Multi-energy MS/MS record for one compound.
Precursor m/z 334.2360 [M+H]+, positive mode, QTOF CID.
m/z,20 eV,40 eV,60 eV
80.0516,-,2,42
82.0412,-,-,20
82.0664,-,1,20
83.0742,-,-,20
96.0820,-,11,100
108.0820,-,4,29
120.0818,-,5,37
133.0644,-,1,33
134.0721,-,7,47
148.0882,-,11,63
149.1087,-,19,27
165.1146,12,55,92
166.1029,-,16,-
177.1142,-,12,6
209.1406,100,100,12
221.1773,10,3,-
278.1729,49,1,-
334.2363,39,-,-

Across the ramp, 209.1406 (C10H17N4O+) is the base peak at the low end and 96.0820 (C6H10N+) at the high end.
Q: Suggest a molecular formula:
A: C16H27N7O
Q: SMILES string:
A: c1nc(CN2CCCCC2c2nc(COC)n[nH]2)n(C(C)(C)C)n1
